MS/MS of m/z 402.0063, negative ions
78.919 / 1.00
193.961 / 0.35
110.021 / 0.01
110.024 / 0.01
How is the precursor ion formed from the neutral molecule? [M-H]-
Mass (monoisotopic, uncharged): 403.0143
Which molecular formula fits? C15H13BrF3N3O2
Diagnostic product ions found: 78.919 = bromide
Suggested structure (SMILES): O=C(NC1CCN(CC(F)(F)F)C1=O)c1[nH]c2ccccc2c1Br
MS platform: Bruker timsTOF Pro 2
Which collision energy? 60 eV
Collision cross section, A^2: 181.6
